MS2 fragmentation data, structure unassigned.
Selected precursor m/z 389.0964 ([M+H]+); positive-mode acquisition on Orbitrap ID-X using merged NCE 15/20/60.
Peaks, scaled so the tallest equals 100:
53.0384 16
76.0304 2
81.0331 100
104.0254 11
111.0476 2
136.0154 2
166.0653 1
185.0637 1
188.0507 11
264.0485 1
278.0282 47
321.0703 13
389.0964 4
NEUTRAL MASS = 388.0893
PRECURSOR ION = C19H18FN2O4S+
FRAGMENTS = 321.0703 C15H14FN2O3S+, 278.0282 C13H9FNO3S+, 104.0254 C7H4O+, 81.0331 C5H5O+, 53.0384 C4H5+
FORMULA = C19H17FN2O4S
RDBE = 12
GROUPS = amide; aniline nitrogen; sulfonamide; benzene ring; furan; aryl fluoride
SMILES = c1ccc(CN(C)C(=O)c2cccc(S(=O)(=O)Nc3ccccc3F)c2)o1
